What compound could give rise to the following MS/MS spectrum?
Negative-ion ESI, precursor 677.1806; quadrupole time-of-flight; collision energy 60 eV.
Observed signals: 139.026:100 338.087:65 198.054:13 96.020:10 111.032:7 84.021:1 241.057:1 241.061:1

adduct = [2M-H]-
formula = C14H12F3N5O2
smiles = Cn1c(C(=O)NCc2n[nH]c(=O)[nH]2)cc2cc(C(F)(F)F)ccc21
name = 1-methyl-N-[(5-oxo-4,5-dihydro-1H-1,2,4-triazol-3-yl)methyl]-5-(trifluoromethyl)-1H-indole-2-carboxamide
